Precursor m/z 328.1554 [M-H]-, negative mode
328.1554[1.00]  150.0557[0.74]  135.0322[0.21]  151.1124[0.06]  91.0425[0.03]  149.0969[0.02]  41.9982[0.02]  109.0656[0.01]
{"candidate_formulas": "C19H23NO4 (-0.1 ppm), C11H27N3O6S (+1.9 ppm), C16H24FNO5 (-3.6 ppm), C20H19N5 (-4.2 ppm); 18 CHNOPSFCl formulas within 5 ppm", "formula": "C19H23NO4", "precursor_ion": "C19H22NO4-", "fragments": "151.1124 C10H15O-, 150.0557 C8H8NO2-, 135.0322 C7H5NO2-, 91.0425 C6H5N-", "class": "Benzenoids > Benzene and substituted derivatives", "groups": "ester; amide; ketone; methoxy; benzene ring", "smiles": "COC(=O)c1ccc(NC(=O)C23CCC(C)(C(=O)C2)C3(C)C)cc1", "name": "methyl 4-{[(4,7,7-trimethyl-3-oxobicyclo[2.2.1]hept-1-yl)carbonyl]amino}benzoate", "instrument": "Orbitrap ID-X", "collision_energy": "stepped or merged NCE 20/60"}
